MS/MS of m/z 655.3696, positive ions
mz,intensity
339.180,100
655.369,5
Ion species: [2M+Na]+
What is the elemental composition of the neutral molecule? C17H24N4O2
Instrument: Bruker timsTOF Pro 2
Which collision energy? 20 eV
CCS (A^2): 260.9
